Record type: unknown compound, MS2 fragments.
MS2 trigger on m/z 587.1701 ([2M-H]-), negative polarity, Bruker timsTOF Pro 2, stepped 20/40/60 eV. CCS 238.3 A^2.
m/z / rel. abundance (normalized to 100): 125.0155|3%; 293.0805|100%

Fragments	125.0155 C7H6Cl-
Formula	C13H15ClN4O2
Groups	carboxylic acid; tertiary amine; benzene ring; aryl chloride
Smiles	c1cc(Cl)ccc1CN(CC(=O)O)Cc1cn(C)nn1
